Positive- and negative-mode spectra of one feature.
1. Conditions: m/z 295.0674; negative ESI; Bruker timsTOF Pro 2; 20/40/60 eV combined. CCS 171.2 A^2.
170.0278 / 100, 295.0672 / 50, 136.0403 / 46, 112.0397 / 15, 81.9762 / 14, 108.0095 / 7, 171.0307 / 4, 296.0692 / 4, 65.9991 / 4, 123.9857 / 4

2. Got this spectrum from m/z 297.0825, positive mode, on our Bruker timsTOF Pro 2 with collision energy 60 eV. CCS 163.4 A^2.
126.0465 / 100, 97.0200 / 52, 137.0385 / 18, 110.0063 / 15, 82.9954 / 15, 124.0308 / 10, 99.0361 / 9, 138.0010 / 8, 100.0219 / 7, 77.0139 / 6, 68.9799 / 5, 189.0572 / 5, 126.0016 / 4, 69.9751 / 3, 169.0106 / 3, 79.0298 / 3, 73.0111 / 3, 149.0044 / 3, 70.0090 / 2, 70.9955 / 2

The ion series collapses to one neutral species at 296.0747 from 295.0674 as [M-H]-; 296.0752 from 297.0825 as [M+H]+.
1. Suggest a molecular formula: C12H13FN4O2S
2. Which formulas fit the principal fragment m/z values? from the [M+H]+ precursor, 126.0465 C5H5FN3+, 124.0308 C5H3FN3+, 110.0063 C5H4NS+, 97.0200 C4H2FN2+, 82.9954 C4H3S+
3. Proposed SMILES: CCOC(=O)c1nc(CNc2cc(F)ncn2)sc1C
